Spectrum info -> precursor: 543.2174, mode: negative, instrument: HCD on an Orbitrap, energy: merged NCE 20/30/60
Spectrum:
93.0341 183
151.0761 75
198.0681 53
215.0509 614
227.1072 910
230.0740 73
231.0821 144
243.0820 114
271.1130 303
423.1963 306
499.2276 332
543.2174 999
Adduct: [M-H]-
Neutral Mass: 544.2261
Precursor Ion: C33H32FO6-
Fragments: 499.2276 C32H32FO4-; 243.0820 C18H11O-; 227.1072 C15H15O2-; 215.0509 C13H8FO2-; 93.0341 C6H5O-
Neutral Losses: CO2 (carbon dioxide) to 499.2276
Formula: C33H33FO6
Rdbe: 17
Class: Benzenoids > Benzene and substituted derivatives > Diphenylethers
Groups: carboxylic acid, phenol, benzene ring, aryl fluoride
Smiles: CCCc1c(OCCCOc2cc(O)c(-c3ccc(F)cc3)cc2CC)cccc1Oc1ccccc1C(=O)O
Name: Etalocib
